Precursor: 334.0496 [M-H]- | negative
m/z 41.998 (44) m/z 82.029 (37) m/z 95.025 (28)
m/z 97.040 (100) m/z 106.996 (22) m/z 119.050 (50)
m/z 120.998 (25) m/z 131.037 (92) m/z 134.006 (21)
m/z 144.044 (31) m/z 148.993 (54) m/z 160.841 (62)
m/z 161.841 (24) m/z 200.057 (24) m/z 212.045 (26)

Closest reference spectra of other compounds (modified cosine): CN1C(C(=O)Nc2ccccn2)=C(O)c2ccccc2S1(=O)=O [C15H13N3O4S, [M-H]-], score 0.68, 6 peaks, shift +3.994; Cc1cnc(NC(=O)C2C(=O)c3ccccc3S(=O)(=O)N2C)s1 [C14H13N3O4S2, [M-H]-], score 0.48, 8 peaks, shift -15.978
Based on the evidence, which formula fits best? C14H13N3O5S
Top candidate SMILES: Cc1cc(NC(=O)C2=C(O)c3ccccc3S(=O)(=O)N2C)no1
What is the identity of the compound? isoxicam
Instrument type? Orbitrap ID-X
Collision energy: NCE 60
